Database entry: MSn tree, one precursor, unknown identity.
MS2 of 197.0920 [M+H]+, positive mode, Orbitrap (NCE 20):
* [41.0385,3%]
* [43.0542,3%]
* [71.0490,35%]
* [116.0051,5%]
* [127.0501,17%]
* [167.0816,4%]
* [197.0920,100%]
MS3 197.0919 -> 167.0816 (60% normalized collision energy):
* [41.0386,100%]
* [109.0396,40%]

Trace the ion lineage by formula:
C9H13N2O3+ -(CH2O)-> C8H11N2O2+
Candidate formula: C9H12N2O3. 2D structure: Cc1nn(C2CCOC2)cc1C(=O)O.
